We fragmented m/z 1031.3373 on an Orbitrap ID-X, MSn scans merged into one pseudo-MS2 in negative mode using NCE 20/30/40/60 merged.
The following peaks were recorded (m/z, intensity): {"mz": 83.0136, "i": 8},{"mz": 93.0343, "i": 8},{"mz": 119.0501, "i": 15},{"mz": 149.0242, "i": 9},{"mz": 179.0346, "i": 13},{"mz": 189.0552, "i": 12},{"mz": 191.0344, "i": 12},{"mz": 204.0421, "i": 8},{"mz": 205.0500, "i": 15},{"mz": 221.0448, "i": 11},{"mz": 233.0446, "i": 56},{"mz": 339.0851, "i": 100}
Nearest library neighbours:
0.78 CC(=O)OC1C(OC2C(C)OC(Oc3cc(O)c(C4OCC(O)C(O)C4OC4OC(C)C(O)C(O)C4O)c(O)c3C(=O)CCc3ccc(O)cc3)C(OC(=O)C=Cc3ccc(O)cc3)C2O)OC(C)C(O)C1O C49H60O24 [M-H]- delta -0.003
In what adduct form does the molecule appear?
[M-H]-
Give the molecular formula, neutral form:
C49H60O24
What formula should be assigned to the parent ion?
C49H59O24-
Annotated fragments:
205.0500 C11H9O4-; 204.0421 C11H8O4-; 189.0552 C11H9O3-; 179.0346 C9H7O4-; 119.0501 C8H7O-
Which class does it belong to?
Organooxygen compounds / Carbohydrates and carbohydrate conjugates
Contained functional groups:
ester, ketone, phenol, alcohol, benzene ring
Best-matching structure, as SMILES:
CC(=O)OC1C(C)OC(OC2C(C)OC(OC3C(C)OC(c4c(O)cc(OC5OC(CO)C(O)C5O)c(C(=O)CCc5ccc(O)cc5)c4O)C(O)C3O)C(O)C2OC(=O)C=Cc2ccc(O)cc2)C(O)C1O
